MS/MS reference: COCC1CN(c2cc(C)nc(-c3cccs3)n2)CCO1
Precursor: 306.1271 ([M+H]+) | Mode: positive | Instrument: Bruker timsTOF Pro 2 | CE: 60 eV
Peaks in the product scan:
260.0847  5 "C13H14N3OS+"
232.0902  10 "C12H14N3S+"
230.0749  14 "C12H12N3S+"
218.0744  19 "C11H12N3S+"
216.0594  10 "C11H10N3S+"
204.0597  99 "C10H10N3S+"
203.0644  10 "C11H11N2S+"
191.0628  11
190.0555  9
177.0473  12 "C9H9N2S+"
177.0289  6
175.0331  94 "C9H7N2S+"
134.0064  30
110.0063  100
109.0764  6
95.0609  6 "C5H7N2+"
92.0497  5 "C6H6N+"
83.0604  11
80.0494  7 "C5H6N+"
CCS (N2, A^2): 172.5
